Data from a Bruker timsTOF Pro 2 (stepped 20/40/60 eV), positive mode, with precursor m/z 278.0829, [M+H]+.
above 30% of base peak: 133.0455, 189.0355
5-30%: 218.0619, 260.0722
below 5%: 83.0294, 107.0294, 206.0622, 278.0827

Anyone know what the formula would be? C14H12FNO4. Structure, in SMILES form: O=C(O)CCNC(=O)c1ccc(-c2ccc(F)cc2)o1.
